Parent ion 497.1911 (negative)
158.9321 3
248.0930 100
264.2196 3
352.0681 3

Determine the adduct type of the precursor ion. [2M-H]-
Neutral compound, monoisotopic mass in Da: 249.1001
Formula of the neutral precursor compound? C13H15NO4
Major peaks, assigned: 248.0930 C13H14NO4-
MS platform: Bruker timsTOF Pro 2
CE: 20 eV
